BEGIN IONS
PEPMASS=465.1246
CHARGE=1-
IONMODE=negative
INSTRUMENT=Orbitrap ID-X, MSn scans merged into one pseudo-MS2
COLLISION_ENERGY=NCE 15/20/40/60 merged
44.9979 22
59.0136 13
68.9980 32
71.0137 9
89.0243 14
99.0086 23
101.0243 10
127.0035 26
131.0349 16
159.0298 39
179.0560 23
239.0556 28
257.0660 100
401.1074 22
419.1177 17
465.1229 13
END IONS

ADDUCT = [M+HCOO]-
CANDIDATE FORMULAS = C17H24O12 (-0.9 ppm), C19H18F6N2O2 (-2.0 ppm), C17H26ClF4O3P (+4.7 ppm); 112 CHNOPSFCl formulas within 5 ppm
FORMULA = C17H24O12
PRECURSOR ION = C18H25O14-
FRAGMENTS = 257.0660 C11H13O7-; 239.0556 C11H11O6-; 159.0298 C6H7O5-; 127.0035 C5H3O4-; 68.9980 C3HO2-
CLASS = Organic oxygen compounds > Organooxygen compounds > Carbohydrates and carbohydrate conjugates
NP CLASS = Terpenoids / Monoterpenoids
SMILES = COC(=O)C1=COC(OC2OC(CO)C(O)C(O)C2O)C2C3(C)OC3C(O)C12O
NAME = Sesamoside
